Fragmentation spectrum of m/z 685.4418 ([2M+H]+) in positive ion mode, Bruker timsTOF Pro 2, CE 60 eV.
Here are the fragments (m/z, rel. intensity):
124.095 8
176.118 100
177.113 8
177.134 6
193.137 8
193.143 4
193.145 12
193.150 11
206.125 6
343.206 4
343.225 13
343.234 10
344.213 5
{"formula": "C18H26N6O", "fragments": "343.225 C18H27N6O+, 193.145 C10H17N4+, 177.113 C9H13N4+, 176.118 C10H14N3+", "groups": "amide; pyrrolidine; pyrazole", "smiles": "Cc1nn(C)c(C)c1CC(=O)N1CCCC1c1ccc(N(C)C)nn1"}
